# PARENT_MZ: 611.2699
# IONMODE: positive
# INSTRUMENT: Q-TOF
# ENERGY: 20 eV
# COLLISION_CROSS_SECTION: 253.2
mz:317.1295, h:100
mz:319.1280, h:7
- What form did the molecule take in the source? [2M+Na]+
- Molecular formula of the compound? C15H22N2O2S
